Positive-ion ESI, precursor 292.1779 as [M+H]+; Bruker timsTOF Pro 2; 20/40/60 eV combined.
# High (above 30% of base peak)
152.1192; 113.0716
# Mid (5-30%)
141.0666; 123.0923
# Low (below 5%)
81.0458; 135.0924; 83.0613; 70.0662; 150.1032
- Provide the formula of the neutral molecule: C14H21N5O2
- What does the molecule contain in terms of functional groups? amide; urea; piperidine; pyrazole
- Compound: 1-{2-oxo-2-[3-(1H-pyrazol-5-yl)piperidin-1-yl]ethyl}-1,3-diazinan-2-one
- Give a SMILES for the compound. C1CCN(CC(=O)N2CCCC(c3ccn[nH]3)C2)C(=O)N1
